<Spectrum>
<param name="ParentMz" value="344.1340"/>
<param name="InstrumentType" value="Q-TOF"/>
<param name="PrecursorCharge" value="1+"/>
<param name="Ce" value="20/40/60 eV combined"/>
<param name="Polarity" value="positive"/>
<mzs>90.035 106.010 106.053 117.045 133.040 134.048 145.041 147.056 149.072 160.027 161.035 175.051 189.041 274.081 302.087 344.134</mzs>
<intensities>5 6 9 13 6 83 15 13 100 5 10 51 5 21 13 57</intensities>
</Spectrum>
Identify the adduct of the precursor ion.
[M+H]+
Composition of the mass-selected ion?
C14H17F3N5O2+
Which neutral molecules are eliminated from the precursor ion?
C3H6 (propene) to 302.087
Composition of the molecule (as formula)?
C14H16F3N5O2
Contained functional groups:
amide, methoxy, benzene ring, trifluoromethyl
Give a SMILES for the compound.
C(F)(F)(F)CN(C(=O)c1ccc(OC)c(-n2cnnn2)c1)C(C)C
